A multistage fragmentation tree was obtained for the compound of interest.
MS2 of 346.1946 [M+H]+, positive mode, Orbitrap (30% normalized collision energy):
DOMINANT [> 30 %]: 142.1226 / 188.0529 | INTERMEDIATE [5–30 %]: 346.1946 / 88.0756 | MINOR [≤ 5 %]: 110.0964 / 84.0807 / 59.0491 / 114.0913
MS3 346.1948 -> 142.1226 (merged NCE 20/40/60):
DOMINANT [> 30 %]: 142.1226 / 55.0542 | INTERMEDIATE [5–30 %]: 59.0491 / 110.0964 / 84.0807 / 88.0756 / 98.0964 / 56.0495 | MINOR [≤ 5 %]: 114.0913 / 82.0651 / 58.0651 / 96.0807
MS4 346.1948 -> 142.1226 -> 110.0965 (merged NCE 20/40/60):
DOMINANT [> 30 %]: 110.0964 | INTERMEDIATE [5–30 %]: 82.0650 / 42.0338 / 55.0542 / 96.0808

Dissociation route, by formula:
C19H28N3OS+ -(C11H12N2S)-> C8H16NO+ -(CH4O)-> C7H12N+
Candidate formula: C19H27N3OS. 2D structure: c1cc(-c2scnc2C)ccc1CNC1CCN(CCOC)CC1.
